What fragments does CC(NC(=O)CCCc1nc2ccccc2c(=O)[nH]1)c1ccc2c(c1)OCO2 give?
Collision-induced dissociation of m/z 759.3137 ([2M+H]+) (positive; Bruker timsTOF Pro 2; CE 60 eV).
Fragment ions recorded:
(91.0536,0.030) [C7H7+], (119.0507,0.021) [C8H7O+], (149.0604,1.000) [C9H9O2+], (215.0823,0.326) [C12H11N2O2+], (232.1086,0.210) [C12H14N3O2+], (232.1136,0.037), (380.1599,0.025) [C21H22N3O4+]
Collision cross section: 253.9
